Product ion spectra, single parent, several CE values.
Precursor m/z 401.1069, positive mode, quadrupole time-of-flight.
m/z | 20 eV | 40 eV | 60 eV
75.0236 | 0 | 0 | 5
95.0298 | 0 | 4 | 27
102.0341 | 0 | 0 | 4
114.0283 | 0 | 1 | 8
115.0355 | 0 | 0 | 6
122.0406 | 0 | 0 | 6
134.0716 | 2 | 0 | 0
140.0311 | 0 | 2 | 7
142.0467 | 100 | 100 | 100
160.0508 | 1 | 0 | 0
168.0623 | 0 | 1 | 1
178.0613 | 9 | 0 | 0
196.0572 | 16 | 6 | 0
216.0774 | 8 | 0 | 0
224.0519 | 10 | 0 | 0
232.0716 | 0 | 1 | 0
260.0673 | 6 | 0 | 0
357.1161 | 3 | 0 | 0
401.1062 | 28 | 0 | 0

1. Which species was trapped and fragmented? [M+H]+
2. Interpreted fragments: 196.0572 C10H8F2NO+; 142.0467 C7H6F2N+
3. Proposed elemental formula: C19H14F2N4O4
4. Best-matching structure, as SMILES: O=C(Nc1ccc(-c2noc(=O)[nH]2)cc1)C1CC(=O)N(c2ccc(F)cc2F)C1
